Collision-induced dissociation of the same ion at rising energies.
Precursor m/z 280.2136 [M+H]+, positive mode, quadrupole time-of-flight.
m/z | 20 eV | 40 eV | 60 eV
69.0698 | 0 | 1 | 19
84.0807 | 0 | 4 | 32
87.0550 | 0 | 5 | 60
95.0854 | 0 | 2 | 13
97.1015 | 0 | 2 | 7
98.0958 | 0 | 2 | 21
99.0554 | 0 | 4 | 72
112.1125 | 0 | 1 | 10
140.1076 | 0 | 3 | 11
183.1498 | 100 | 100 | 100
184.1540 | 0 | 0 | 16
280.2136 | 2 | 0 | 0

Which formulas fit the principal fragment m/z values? 183.1498 C10H19N2O+; 140.1076 C8H14NO+; 99.0554 C4H7N2O+; 98.0958 C6H12N+; 95.0854 C7H11+; 87.0550 C3H7N2O+; 84.0807 C5H10N+; 69.0698 C5H9+
Determine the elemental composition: C14H25N5O
Putative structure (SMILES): CCc1nncn1CCNC(=O)N1CCCC(C)CC1
Assigned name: N-[2-(3-ethyl-4H-1,2,4-triazol-4-yl)ethyl]-4-methylazepane-1-carboxamide
